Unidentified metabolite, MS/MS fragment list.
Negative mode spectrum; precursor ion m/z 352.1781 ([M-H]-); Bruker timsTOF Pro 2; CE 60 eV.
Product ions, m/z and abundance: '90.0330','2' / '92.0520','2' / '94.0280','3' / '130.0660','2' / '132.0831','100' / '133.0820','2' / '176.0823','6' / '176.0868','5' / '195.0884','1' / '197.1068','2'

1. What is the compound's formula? C19H23N5O2
2. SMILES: Cc1nc(C2CC2)ccc1C(=O)NC1CCC(=O)NC1c1ccnn1C
